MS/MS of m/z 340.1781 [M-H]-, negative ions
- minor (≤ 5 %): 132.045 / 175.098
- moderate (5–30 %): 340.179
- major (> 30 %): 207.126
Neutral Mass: 341.1852
Candidate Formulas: C18H23N5O2 (+0.6 ppm), C12H29Cl2N7 (-2.3 ppm), C12H25F2N5O4 (-6.1 ppm), C10H28ClN9S (-6.8 ppm); 30 CHNOPSFCl formulas within 10 ppm
Formula: C18H23N5O2
Smiles: COC1CC(c2nc(C3CC3)n[nH]2)N(C(=O)Cc2ccc(C)nc2)C1
Instrument: Bruker timsTOF Pro 2
Collision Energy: 20 eV
Ccs: 186.6
